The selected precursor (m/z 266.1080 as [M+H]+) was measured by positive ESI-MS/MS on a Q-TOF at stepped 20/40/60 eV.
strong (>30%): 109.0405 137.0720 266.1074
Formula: C11H15N5OS
Precursor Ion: C11H16N5OS+
Smiles: c1c(C(=O)Nc2nnc(CC)s2)nn(CC)c1C
